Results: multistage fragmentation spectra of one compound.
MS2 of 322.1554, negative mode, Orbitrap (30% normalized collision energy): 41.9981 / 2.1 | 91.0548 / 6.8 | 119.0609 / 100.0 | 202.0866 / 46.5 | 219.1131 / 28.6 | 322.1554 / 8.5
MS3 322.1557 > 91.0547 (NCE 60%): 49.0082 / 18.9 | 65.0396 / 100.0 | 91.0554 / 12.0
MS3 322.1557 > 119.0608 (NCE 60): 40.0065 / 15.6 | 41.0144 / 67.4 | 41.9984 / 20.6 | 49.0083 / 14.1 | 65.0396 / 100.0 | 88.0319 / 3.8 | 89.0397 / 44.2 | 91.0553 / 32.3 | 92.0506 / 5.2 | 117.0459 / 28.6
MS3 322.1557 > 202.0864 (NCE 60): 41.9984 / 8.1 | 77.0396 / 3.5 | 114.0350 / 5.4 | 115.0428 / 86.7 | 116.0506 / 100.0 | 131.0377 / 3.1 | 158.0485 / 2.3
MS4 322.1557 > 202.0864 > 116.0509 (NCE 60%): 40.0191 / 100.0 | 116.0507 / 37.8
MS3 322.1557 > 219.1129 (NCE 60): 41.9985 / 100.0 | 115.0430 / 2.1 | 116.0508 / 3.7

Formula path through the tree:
C19H20N3O2- -(C12H13NO2)-> C7H7N2-
C19H20N3O2- -(C7H8N2)-> C12H12NO2- -(C4H6O2)-> C8H6N-
C19H20N3O2- -(C7H5N)-> C12H15N2O2-
Determine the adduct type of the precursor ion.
[M-H]-
Which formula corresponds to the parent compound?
C19H21N3O2
Inferred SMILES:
CC(C)C(NC(=O)c1ccccc1)C(=O)NN=Cc1ccccc1
